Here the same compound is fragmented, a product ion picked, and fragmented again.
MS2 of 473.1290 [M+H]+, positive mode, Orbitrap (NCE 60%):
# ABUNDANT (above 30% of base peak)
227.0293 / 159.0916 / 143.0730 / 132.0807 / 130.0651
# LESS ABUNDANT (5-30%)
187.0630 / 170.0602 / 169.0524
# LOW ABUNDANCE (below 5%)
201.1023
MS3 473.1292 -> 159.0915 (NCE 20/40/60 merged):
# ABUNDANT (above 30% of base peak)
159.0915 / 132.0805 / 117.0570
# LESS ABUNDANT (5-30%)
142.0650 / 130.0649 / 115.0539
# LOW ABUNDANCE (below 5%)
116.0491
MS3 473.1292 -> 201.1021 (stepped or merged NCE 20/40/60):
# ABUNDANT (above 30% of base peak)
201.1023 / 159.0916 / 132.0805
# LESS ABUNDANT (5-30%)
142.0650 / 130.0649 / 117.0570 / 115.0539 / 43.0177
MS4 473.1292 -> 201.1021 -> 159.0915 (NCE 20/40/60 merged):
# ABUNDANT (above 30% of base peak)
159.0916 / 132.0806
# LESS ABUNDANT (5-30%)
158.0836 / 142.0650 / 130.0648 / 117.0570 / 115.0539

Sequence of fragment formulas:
C22H19F6N2O3+ -(C12H8F6O3)-> C10H11N2+
C22H19F6N2O3+ -(C10H6F6O2)-> C12H13N2O+ -(C2H2O)-> C10H11N2+
Q: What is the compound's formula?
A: C22H18F6N2O3
Q: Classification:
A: Organic acids and derivatives > Carboxylic acids and derivatives > Amino acids, peptides, and analogues
Q: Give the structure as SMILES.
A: CC(=O)NC(Cc1c[nH]c2ccccc12)C(=O)OCc1cc(C(F)(F)F)cc(C(F)(F)F)c1
